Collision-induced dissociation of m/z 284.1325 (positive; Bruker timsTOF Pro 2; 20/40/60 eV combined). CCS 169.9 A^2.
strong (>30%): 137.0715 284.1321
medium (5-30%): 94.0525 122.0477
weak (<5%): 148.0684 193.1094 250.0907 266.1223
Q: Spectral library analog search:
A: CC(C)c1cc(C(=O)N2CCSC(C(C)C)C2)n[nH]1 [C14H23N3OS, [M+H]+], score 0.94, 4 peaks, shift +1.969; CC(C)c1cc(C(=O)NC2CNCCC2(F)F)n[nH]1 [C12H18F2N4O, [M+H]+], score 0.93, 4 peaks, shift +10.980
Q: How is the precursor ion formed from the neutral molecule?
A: [M+H]+
Q: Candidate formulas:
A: C14H19ClFN3 (+0.2 ppm), C12H15F2N5O (+2.7 ppm), C8H22N5O2PS (+7.2 ppm), C9H19F2N5OS (-9.2 ppm); 20 CHNOPSFCl formulas within 10 ppm
Q: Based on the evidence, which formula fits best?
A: C12H15F2N5O
Q: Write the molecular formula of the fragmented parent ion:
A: C12H16F2N5O+
Q: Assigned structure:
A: C(F)(F)Cn1cc(NC(=O)c2cc(C(C)C)[nH]n2)cn1
Q: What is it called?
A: N-[1-(2,2-difluoroethyl)-1H-pyrazol-4-yl]-5-(propan-2-yl)-1H-pyrazole-3-carboxamide
